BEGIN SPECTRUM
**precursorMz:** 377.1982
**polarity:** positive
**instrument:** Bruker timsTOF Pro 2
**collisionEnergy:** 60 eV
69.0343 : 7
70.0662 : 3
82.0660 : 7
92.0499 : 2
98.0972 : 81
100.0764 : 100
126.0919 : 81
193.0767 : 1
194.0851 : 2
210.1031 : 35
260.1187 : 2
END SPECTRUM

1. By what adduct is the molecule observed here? [M+H]+
2. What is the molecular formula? C22H24N4O2
3. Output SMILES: CC(CC(=O)Nc1ccccc1-c1nc2ccccc2[nH]1)N1CCCCC1=O
